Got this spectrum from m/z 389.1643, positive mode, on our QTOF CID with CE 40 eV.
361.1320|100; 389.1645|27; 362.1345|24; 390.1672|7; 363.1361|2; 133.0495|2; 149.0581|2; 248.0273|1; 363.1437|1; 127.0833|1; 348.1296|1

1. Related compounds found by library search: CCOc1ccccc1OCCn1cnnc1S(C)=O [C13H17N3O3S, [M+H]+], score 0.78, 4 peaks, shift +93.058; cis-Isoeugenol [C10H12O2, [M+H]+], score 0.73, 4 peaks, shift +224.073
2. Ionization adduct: [M+Na]+
3. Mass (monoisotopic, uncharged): 366.1744
4. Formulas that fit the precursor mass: C22H23FN2O2 (+2.0 ppm), C17H23F5N2O (+5.5 ppm), C11H25F3N4O6 (+6.7 ppm); 62 CHNOPSFCl formulas within 10 ppm
5. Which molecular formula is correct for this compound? C22H23FN2O2
6. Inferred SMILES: O=C1CCCN1Cc1cccc(NC(=O)C2(c3cccc(F)c3)CCC2)c1
